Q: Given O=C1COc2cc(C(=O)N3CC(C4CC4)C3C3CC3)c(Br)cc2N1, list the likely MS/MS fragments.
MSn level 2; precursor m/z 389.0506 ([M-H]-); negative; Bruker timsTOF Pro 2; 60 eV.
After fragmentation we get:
78.919 999 Br-
173.035 30 C9H5N2O2-
195.127 52
212.056 54
241.061 53
CCS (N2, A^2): 191.0
